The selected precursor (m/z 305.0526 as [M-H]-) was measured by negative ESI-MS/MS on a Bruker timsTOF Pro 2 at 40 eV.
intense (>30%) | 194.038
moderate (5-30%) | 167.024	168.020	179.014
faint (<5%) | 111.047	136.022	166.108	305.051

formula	C15H15ClN2OS
groups	amide; benzene ring; thiazole; aryl chloride
smiles	Cc1cc(Cl)cc(C(=O)NC2CCc3ncsc3C2)c1
name	3-chloro-5-methyl-N-[(6S)-4,5,6,7-tetrahydro-1,3-benzothiazol-6-yl]benzamide
